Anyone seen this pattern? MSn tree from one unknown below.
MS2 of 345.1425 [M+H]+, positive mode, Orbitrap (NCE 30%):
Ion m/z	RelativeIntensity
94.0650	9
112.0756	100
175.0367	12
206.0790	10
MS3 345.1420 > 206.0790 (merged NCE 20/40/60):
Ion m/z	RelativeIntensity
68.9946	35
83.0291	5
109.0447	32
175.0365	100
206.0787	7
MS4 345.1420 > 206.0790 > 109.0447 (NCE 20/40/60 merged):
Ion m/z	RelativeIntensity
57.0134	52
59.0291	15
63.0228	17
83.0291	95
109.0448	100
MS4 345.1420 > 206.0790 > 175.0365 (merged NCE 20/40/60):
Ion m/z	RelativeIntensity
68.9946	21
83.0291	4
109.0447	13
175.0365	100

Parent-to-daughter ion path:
C16H20F3N2O3+ -(C7H9NO2)-> C9H11F3NO+ -(CH5N)-> C8H6F3O+
{"formula": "C16H19F3N2O3", "smiles": "CN(Cc1ccc(OC(F)(F)F)cc1)C(=O)C1CC2OCCC2N1"}
